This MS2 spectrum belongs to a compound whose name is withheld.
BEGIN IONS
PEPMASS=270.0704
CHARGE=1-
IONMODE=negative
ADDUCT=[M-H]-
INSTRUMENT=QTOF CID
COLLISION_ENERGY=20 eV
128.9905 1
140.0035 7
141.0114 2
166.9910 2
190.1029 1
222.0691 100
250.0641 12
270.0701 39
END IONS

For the [M-H]- case the neutral comes to 270.0704 + 1.0073 = 271.0777 Da.
Against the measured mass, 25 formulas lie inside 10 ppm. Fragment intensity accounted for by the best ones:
C13H15ClFNO2 +0.5 ppm, 100%
C8H12F3N3O4 -1.2 ppm, 99%
C12H15FNO3P +1.2 ppm, 100%
Tie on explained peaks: C13H15ClFNO2 vs C12H15FNO3P. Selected C13H15ClFNO2 at +0.5 ppm, RDBE 6.
Annotated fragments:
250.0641 C13H13ClNO2-, loss of hydrogen fluoride (FH)
222.0691 C12H13ClNO-, loss of CHFO
The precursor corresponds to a C13H15ClFNO2 species with structure O=C(O)C1CCCCN1Cc1ccc(Cl)cc1F.
